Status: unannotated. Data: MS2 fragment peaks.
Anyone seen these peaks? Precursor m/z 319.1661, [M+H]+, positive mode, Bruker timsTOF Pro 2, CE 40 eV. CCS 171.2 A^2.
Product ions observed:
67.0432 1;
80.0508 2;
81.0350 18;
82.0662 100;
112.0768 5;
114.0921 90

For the [M+H]+ case the neutral comes to 319.1661 - 1.0073 = 318.1588 Da.
Accurate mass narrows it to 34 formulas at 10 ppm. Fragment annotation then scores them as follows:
C10H22N8O2S +0.6 ppm, 100%
C14H23FN2O5 -0.9 ppm, 100%
C17H22N2O4 +2.7 ppm, 100%
C15H19FN6O -5.1 ppm, 100%
Parsimony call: C17H22N2O4 (+2.7 ppm, RDBE 8) beats C10H22N8O2S, which covers the fragments equally but needs more heteroatom kinds.
The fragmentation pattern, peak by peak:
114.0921 C6H12NO+, loss of C11H11NO3
112.0768 C6H10NO+, loss of C11H13NO3
82.0662 C5H8N+, loss of C12H15NO4
81.0350 C5H5O+, loss of C12H18N2O3
Annotated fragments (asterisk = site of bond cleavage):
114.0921 *C1CC(OC)CN1C
112.0768 *C1CC(OC)CN1C
82.0662 *C1CC(*)N(C)C1
The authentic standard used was (2S,4S)-N,N-bis[(furan-2-yl)methyl]-4-methoxy-1-methylpyrrolidine-2-carboxamide, C17H22N2O4, SMILES COC1CC(C(=O)N(Cc2ccco2)Cc2ccco2)N(C)C1.
